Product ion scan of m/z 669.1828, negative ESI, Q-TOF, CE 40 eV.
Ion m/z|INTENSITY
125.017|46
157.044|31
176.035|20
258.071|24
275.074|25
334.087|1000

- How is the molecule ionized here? [2M-H]-
- Neutral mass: 335.0940
- MolecularFormula: C15H17N3O4S
- Write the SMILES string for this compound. c1(COC)nc(CNC(=O)NCc2ccc(C(=O)O)cc2)cs1
- Which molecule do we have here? 4-{[({[2-(methoxymethyl)-1,3-thiazol-4-yl]methyl}carbamoyl)amino]methyl}benzoic acid
